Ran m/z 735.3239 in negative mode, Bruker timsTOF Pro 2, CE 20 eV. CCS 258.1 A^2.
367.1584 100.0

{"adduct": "[2M-H]-", "formula": "C20H21FN4O2"}
